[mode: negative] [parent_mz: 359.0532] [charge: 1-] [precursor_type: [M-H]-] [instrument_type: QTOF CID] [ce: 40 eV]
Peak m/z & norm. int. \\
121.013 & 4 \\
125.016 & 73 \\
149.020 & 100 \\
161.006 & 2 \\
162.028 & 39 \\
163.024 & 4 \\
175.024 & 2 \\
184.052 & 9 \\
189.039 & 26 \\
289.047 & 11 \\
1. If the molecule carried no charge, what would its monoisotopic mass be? 360.0601
2. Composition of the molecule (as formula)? C14H12ClF3N4O2
3. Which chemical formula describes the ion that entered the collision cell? C14H11ClF3N4O2-
4. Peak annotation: 289.047 C11H9ClF3N4-; 189.039 C6H4F3N4-; 163.024 C4H2F3N4-; 162.028 C5H3F3N3-
5. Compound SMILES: O=C(O)c1cccc(Cl)c1CN1CCn2c(nnc2C(F)(F)F)C1
